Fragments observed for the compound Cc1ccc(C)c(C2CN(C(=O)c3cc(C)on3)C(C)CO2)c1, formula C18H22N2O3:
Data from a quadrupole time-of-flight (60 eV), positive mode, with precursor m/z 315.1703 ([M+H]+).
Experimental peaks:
STRONG [above 30% of base peak]: [110.0242 [C5H4NO2+]	131.0756	91.0547 [C7H7+]]
MEDIUM [5-30%]: [115.0549 [C9H7+]	129.0704 [C10H9+]	119.0862 [C9H11+]	144.0818 [C10H10N+]	128.0622 [C10H8+]	116.0624 [C9H8+]	117.0671	156.0817 [C11H10N+]	105.0705 [C8H9+]	146.0968 [C10H12N+]	158.0968 [C11H12N+]	157.0882	103.0548 [C8H7+]	109.0405 [C5H5N2O+]	127.0548 [C10H7+]]
Ion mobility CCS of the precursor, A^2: 166.7
